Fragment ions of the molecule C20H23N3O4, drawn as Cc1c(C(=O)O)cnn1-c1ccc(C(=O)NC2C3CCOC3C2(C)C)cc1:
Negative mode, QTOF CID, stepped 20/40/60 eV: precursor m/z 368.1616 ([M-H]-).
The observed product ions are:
[368.161,38%]|[324.171,100%]|[259.145,21%]|[254.129,3%]|[252.115,6%]|[157.077,6%]|[156.068,3%]|[92.051,5%]
CCS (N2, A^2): 210.0
